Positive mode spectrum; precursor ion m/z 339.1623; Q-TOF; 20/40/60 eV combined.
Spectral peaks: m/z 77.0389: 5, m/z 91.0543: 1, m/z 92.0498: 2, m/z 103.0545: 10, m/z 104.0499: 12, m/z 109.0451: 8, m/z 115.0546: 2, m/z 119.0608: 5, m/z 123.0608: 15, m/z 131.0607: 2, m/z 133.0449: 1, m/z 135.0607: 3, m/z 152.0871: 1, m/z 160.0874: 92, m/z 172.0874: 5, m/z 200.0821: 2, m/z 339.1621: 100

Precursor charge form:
[M+H]+
What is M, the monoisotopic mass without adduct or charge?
338.1543
Precursor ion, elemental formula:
C19H20FN4O+
What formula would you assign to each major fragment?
172.0874 C10H10N3+; 160.0874 C9H10N3+; 123.0608 C8H8F+; 109.0451 C7H6F+; 103.0545 C8H7+; 77.0389 C6H5+
For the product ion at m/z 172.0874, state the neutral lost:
C9H10FNO
Do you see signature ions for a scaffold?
109.0451 = fluorobenzyl; 77.0389 = phenyl
Candidate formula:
C19H19FN4O
Report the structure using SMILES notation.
Cc1nc(-c2ccccc2)n(CC(=O)NCCc2ccc(F)cc2)n1
